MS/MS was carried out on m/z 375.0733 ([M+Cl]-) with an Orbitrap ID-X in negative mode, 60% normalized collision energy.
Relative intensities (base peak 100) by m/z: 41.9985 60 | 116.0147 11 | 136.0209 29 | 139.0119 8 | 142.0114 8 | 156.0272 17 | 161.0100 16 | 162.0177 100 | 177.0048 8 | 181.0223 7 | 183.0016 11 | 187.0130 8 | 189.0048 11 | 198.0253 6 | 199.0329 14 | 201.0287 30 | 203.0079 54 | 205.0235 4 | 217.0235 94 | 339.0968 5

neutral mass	340.1035
diagnostic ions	41.9985 = cyanate
formula	C16H15F3N2O3
groups	amide; alcohol; benzene ring; pyridine; trifluoromethyl
smiles	CC(O)(CNC(=O)c1c[nH]c(=O)c(C(F)(F)F)c1)c1ccccc1
